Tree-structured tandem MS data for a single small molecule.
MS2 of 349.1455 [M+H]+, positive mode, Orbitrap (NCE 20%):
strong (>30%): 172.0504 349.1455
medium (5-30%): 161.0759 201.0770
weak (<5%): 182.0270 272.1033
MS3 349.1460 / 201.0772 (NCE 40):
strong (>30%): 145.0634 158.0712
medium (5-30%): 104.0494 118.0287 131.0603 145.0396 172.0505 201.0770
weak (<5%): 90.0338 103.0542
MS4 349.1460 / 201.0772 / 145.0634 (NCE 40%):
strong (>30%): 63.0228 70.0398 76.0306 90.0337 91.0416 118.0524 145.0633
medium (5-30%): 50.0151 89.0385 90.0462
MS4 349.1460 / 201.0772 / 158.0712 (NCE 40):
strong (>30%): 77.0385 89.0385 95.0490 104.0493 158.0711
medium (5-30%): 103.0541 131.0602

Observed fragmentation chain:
C20H18FN4O+, minus C10H9F gives C10H9N4O+, minus C2H2NO gives C8H7N3+
C20H18FN4O+, minus C10H9F gives C10H9N4O+, minus CHNO gives C9H8N3+
Formula: C20H17FN4O
Smiles: O=C(c1ccc(-n2cncn2)cc1)N1CC=C(c2ccc(F)cc2)CC1
